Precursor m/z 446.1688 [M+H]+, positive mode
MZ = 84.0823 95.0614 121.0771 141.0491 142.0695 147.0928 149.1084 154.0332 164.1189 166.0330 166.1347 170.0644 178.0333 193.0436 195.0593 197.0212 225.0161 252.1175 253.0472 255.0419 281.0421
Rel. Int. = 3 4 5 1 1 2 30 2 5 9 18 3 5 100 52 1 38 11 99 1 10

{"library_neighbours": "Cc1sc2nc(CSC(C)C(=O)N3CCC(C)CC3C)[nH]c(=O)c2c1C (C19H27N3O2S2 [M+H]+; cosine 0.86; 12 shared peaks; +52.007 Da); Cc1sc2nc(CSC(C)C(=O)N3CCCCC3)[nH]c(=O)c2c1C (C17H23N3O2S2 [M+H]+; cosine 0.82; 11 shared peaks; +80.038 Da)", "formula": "C21H27N5O2S2", "fragments": "253.0472 C11H13N2OS2+; 252.1175 C12H18N3OS+; 225.0161 C9H9N2OS2+; 195.0593 C9H11N2OS+; 193.0436 C9H9N2OS+; 166.1347 C9H16N3+; 164.1189 C9H14N3+; 149.1084 C9H13N2+", "smiles": "Cc1sc2nc(CSC(C)C(=O)N3CCCCC3c3cnn(C)c3)[nH]c(=O)c2c1C", "instrument": "Bruker timsTOF Pro 2", "collision_energy": "40 eV", "ccs": "208.0"}
